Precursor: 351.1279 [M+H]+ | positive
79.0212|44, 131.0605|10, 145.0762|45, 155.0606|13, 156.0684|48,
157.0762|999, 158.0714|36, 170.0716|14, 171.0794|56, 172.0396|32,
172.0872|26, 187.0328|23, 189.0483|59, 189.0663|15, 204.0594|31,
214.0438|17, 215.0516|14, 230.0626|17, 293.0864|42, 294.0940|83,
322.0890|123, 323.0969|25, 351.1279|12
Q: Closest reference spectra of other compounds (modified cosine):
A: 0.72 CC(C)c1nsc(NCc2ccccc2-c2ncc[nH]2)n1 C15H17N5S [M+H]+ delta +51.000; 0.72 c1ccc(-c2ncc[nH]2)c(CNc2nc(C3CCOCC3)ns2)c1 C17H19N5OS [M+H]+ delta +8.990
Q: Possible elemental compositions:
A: C19H18N4OS (+1.4 ppm), C18H23ClN2OS (-3.8 ppm), C10H25Cl2FN6S (-4.6 ppm); 44 CHNOPSFCl formulas within 5 ppm
Q: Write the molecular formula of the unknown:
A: C19H18N4OS
Q: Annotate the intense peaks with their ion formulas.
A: 322.0890 C17H14N4OS+, 293.0864 C16H13N4S+, 189.0483 C10H9N2S+
Q: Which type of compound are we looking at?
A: Imidazopyridines
Q: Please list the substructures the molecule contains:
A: aniline nitrogen, benzene ring, pyridine, imidazole, thiazole
Q: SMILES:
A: CCOc1ccc(Nc2nc(-c3c(C)nc4ccccn34)cs2)cc1
Q: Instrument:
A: Orbitrap ID-X
Q: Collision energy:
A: NCE 60
